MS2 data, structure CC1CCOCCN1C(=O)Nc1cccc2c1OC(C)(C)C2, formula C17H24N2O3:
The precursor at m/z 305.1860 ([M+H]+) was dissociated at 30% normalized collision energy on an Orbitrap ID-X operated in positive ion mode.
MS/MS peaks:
44.049; I=6
62.060; I=2
74.060; I=4
88.039; I=11
116.107; I=100
142.086; I=3
